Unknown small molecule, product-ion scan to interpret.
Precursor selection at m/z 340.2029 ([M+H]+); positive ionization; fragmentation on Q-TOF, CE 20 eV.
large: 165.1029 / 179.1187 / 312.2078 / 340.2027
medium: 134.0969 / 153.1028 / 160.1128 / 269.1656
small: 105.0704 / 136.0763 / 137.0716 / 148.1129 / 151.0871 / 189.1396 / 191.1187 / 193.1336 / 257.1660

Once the [M+H]+ adduct is accounted for, M = 340.2029 - 1.0073 = 339.1956 Da.
Mass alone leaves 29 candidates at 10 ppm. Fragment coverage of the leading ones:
C17H26FN3O3 -0.6 ppm, 68%
C20H25N3O2 +2.8 ppm, 100%
C17H29N3O2S -7.1 ppm, 68%
C13H22FN9O +7.3 ppm, 75%
Best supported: C20H25N3O2, mass error +2.8 ppm, RDBE 10.
Explained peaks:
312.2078 C19H26N3O+, loss of carbon monoxide (CO)
269.1656 C17H21N2O+, loss of C3H5NO
179.1187 C10H15N2O+, loss of C10H11NO
165.1029 C9H13N2O+, loss of C11H13NO
160.1128 C11H14N+, loss of C9H12N2O2
153.1028 C8H13N2O+, loss of C12H13NO
148.1129 C10H14N+, loss of C10H12N2O2
134.0969 C9H12N+, loss of C11H14N2O2
Portions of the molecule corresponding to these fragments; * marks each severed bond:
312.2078 *NCCCN(Cc1cccc(OCC)n1)C(*)Cc1ccccc1
269.1656 *CN(Cc1cccc(OCC)n1)C(*)Cc1ccccc1
179.1187 *CCN(*)Cc1cccc(OCC)n1
165.1029 *CN(*)Cc1cccc(OCC)n1
Result: 3-benzyl-4-[(6-ethoxypyridin-2-yl)methyl]-1,4-diazepan-2-one | C20H25N3O2 | CCOc1cccc(CN2CCCNC(=O)C2Cc2ccccc2)n1
